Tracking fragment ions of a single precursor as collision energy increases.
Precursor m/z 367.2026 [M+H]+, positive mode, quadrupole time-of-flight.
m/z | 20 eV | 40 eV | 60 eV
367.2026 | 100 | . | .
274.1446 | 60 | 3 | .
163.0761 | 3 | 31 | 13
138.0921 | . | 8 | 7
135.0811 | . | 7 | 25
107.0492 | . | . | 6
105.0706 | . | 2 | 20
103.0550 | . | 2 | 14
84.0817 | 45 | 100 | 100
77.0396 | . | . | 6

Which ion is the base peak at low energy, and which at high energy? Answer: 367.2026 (C22H27N2O3+) and 84.0817 (C5H10N+), respectively.
Q: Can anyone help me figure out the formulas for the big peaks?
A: 274.1446 C16H20NO3+, 163.0761 C10H11O2+, 135.0811 C9H11O+, 105.0706 C8H9+, 103.0550 C8H7+, 84.0817 C5H10N+
Q: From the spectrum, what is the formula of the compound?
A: C22H26N2O3
Q: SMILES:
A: COc1ccc2c(c1)CC(C(=O)N1CCCC(Nc3ccccc3)C1)CO2
